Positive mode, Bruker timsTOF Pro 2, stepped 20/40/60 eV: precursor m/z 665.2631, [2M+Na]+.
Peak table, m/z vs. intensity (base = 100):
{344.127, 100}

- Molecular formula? C20H19NO3
- Degree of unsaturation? 12
